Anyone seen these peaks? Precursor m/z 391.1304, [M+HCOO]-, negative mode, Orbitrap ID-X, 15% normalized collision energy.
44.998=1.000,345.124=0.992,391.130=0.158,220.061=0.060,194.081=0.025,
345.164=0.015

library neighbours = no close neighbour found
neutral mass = 346.1329
formula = C18H19FN2O4
fragments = 345.124 C18H18FN2O4-, 220.061 C11H10NO4-, 44.998 CHO2-
smiles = CC(O)(CNC(=O)NCc1ccc(F)cc1)c1ccc2c(c1)OCO2
